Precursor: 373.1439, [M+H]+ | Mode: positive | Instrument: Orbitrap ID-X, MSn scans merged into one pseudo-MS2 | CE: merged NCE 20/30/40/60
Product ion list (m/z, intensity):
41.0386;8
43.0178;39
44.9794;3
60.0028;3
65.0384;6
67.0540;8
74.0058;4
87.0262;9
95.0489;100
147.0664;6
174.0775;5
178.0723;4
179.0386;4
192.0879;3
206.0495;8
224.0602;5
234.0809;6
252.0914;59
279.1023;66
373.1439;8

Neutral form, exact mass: 372.1368. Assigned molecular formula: C17H20N6O2S. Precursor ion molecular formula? C17H21N6O2S+. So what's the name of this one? 1-METHYL-N-[(5-METHYLFURAN-2-YL)METHYL]-4-(THIOMORPHOLIN-4-YL)-1H-PYRAZOLO[3,4-D]PYRIMIDINE-6-CARBOXAMIDE. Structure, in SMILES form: c1cc(CNC(=O)c2nc(N3CCSCC3)c3cnn(C)c3n2)oc1C.
